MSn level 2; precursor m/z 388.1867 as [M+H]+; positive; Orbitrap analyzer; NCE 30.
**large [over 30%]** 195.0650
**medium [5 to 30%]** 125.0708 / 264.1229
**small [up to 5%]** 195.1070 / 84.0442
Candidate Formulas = C20H25N3O5 (0.0 ppm), C12H27ClFN7O4 (-0.7 ppm), C21H29N3S2 (-2.2 ppm), C11H24F3N9OS (+4.5 ppm); 39 CHNOPSFCl formulas within 5 ppm
Formula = C20H25N3O5
Smiles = COc1ccc(C(=O)N2CCC(Oc3cc(C)nc(C)n3)C2)c(OC)c1OC
Name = 2,4-dimethyl-6-{[1-(2,3,4-trimethoxybenzoyl)pyrrolidin-3-yl]oxy}pyrimidine
